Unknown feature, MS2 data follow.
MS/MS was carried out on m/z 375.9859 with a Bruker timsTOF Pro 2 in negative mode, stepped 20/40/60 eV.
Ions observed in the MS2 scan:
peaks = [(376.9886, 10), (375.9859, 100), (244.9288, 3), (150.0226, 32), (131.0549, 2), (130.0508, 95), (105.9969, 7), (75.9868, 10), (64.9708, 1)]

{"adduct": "[M-H]-", "neutral_mass": "376.9933", "precursor_ion": "C13H15BrNO5S-", "fragments": "150.0226 C4H8NO3S-, 130.0508 C5H8NO3-, 75.9868 CH2NOS-", "formula": "C13H16BrNO5S", "rdbe": "6", "groups": "carboxylic acid; sulfonamide; benzene ring; morpholine; aryl bromide", "smiles": "O=C(O)C1CN(S(=O)(=O)CCc2ccccc2Br)CCO1"}
